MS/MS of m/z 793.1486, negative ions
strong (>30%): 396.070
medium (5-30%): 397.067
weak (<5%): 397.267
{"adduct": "[2M-H]-", "neutral_mass": "397.0766", "formula": "C16H19N3O5S2", "instrument": "Bruker timsTOF Pro 2", "collision_energy": "20 eV", "ccs": "261.9"}
